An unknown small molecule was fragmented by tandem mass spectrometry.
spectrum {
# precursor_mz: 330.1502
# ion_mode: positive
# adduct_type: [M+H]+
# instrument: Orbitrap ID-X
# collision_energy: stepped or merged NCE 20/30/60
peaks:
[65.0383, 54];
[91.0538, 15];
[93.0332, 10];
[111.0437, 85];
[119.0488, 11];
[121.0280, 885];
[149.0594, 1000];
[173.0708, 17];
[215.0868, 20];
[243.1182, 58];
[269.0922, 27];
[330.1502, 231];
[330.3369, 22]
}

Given [M+H]+, one obtains M = 330.1502 - 1.0073 = 329.1429 Da.
Elemental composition C19H20FNO3 (+0.6 ppm, RDBE 10), picked from 24 formulas within 5 ppm.
What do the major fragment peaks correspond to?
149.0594 C9H9O2+, loss of C10H12FNO
121.0280 C7H5O2+, loss of C12H16FNO
65.0383 C5H5+, loss of C14H16FNO3
Correct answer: CCOc1ccc(C(=O)N2CCOC(c3cccc(F)c3)C2)cc1 with formula C19H20FNO3
